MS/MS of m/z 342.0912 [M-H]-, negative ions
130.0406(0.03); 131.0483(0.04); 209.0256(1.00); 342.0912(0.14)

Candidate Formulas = C12H18ClN7OS (+0.8 ppm), C17H17N3O3S (-1.7 ppm), C11H20Cl2FN5O2 (+1.9 ppm); 40 CHNOPSFCl formulas within 5 ppm
Formula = C17H17N3O3S
Fragments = 131.0483 C7H5N3-; 130.0406 C7H4N3-
Smiles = CC(c1ccccc1)c1nc(-c2ccc(NS(C)(=O)=O)cc2)no1
Instrument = Orbitrap ID-X
Collision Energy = NCE 30%
